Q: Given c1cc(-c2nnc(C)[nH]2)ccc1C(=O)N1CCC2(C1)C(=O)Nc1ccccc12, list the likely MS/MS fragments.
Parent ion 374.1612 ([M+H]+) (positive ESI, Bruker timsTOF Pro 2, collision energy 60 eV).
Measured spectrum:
- high [>30%]: 158.0722 [C9H8N3+]
- mid [5-30%]: 90.0345 [C6H4N+],103.0549 [C8H7+],117.0454,131.0613 [C8H7N2+],186.0675 [C10H8N3O+]
- low [<5%]: 77.0395 [C6H5+],130.0659 [C9H8N+]
Ion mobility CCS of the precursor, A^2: 195.2
